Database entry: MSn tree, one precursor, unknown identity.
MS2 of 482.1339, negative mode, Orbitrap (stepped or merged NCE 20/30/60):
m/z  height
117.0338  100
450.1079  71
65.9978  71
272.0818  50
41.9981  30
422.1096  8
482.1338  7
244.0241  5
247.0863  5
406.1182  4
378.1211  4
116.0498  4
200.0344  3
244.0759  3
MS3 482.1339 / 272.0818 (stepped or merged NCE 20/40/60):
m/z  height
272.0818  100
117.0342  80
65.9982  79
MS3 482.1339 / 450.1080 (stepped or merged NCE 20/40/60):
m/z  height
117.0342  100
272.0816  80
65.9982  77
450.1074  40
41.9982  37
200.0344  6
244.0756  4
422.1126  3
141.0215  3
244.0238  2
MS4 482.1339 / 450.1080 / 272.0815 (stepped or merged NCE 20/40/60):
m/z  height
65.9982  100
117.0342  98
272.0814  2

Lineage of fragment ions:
C27H20N3O6-, minus C10H10O5 gives C17H10N3O-
C27H20N3O6-, minus CH4O gives C26H16N3O5-, minus C9H6O4 gives C17H10N3O-
1. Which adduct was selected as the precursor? [M-H]-
2. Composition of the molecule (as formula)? C27H21N3O6
3. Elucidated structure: COC(=O)c1ccc(C(=O)OC)c(NC(=O)c2c(-c3ccccc3)c(-c3ccccc3)n[nH]c2=O)c1
